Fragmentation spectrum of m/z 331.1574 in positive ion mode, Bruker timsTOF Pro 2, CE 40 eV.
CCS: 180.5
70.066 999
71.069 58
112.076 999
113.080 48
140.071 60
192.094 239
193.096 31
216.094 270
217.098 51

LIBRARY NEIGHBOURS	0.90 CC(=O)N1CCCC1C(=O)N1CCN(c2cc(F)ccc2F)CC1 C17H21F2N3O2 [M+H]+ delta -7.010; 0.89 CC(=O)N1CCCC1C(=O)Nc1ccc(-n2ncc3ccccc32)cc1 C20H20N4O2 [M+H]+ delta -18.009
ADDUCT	[M+H]+
FORMULA	C17H19FN4O2
FRAGMENTS	216.094 C12H11FN3+, 112.076 C6H10NO+, 70.066 C4H8N+
DIAGNOSTIC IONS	70.066 = pyrrolinium (proline/pyrrolidine immonium)
SMILES	CC(=O)N1CCCC1C(=O)Nc1cc(C)n(-c2cccc(F)c2)n1
